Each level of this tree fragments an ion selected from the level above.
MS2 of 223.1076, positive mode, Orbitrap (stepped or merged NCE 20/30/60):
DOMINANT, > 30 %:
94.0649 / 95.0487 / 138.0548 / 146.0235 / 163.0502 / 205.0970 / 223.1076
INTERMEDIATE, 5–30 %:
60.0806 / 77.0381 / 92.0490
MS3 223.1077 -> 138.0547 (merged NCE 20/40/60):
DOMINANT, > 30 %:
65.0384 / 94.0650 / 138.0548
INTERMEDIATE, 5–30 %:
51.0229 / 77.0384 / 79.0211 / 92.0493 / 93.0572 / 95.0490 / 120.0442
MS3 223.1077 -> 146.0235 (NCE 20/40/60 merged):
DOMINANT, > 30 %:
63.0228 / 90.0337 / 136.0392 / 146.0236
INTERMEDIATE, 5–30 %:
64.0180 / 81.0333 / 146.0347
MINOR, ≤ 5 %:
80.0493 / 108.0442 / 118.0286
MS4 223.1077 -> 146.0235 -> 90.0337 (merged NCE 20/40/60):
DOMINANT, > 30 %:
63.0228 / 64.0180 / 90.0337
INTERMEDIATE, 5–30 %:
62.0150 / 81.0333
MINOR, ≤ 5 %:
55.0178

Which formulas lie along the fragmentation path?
C11H15N2O3+ -(C4H7NO)-> C7H8NO2+
C11H15N2O3+ -(C3H11NO)-> C8H4NO2+ -(C2O2)-> C6H4N+
Adduct	[M+H]+
Formula	C11H14N2O3
Smiles	CC(C)NC(=O)Nc1cccc(C(=O)O)c1
